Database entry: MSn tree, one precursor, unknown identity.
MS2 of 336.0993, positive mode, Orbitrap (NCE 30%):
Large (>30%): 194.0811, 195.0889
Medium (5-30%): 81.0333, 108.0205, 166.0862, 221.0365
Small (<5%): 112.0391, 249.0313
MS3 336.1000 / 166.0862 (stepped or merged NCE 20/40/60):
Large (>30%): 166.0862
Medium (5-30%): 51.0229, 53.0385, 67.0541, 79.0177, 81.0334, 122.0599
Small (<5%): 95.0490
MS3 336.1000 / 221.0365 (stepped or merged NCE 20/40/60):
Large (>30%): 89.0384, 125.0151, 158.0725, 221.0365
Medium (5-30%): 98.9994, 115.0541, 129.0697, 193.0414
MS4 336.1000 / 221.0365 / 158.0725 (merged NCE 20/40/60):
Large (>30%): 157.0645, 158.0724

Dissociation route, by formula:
C17H19ClNO4+, minus C8H7ClO2 gives C9H12NO2+
C17H19ClNO4+, minus C5H9NO2 gives C12H10ClO2+, minus CClO gives C11H10O+
1. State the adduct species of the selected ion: [M+H]+
2. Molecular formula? C17H18ClNO4
3. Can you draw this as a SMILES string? c1cc(COc2ccc(Cl)c(C)c2)oc1C(=O)N1CCOCC1
